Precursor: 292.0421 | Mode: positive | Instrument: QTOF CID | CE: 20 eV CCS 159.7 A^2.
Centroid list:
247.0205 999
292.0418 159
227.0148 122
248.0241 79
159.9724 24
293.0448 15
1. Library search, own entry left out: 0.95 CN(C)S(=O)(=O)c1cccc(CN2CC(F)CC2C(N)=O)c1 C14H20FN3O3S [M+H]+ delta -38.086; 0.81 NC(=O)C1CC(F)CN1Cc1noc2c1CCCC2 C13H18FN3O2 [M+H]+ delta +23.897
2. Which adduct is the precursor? [M+H]+
3. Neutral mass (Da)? 291.0341
4. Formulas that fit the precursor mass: C9H10F5NO2S (-1.4 ppm), C11H12Cl2FN3O (+2.3 ppm), C10H6FN7OS (+3.3 ppm), C15H8F3NS (+6.4 ppm); 57 CHNOPSFCl formulas within 10 ppm
5. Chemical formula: C11H12Cl2FN3O
6. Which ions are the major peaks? 247.0205 C10H10Cl2FN2+
7. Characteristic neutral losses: CH3NO (formamide (or NH3 + CO)) to 247.0205
8. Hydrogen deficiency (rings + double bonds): 6
9. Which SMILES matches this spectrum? NC(=O)C1CC(F)CN1Cc1ncc(Cl)cc1Cl
10. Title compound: (2S,4R)-1-[(3,5-dichloropyridin-2-yl)methyl]-4-fluoropyrrolidine-2-carboxamide
